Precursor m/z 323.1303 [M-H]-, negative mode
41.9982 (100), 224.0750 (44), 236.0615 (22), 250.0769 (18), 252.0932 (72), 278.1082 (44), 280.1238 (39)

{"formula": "C18H17FN4O", "fragments": "280.1238 C17H15FN3-; 278.1082 C17H13FN3-; 252.0932 C15H11FN3-; 224.0750 C14H9FN2-; 41.9982 CNO-", "diagnostic_ions": "41.9982 = cyanate", "groups": "amide; secondary amine; benzene ring; pyrrolidine; imidazole; aryl fluoride", "smiles": "NC(=O)c1cccc2[nH]c(-c3ccc(C4CCCN4)cc3F)nc12", "instrument": "Orbitrap ID-X", "collision_energy": "NCE 60"}
